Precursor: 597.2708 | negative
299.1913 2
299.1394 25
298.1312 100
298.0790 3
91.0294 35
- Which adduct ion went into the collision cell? [2M-H]-
- Exact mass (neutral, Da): 299.1382
- Molecular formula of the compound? C15H17N5O2
- Major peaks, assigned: 298.1312 C15H16N5O2-, 91.0294 C5H3N2-
- What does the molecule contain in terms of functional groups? amide, nitrile, pyrazole
- Candidate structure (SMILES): Cc1c(C2OCCC2NC(=O)c2ccc(C#N)[nH]2)cnn1C
- Instrument: Bruker timsTOF Pro 2
- Collision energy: 60 eV
- Collision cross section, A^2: 225.7
